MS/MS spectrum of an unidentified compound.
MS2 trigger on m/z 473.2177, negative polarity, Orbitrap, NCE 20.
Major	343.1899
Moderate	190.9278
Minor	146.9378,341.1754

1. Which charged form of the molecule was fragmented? [M-H]-
2. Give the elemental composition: C26H34O8
3. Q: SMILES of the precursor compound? CC1CC2C(C(O)CC3(C)C2CCC3(O)C(=O)COC(=O)CCC(=O)O)C2(C)C=CC(=O)C=C12
4. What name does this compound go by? Methylprednisolone hemisuccinate
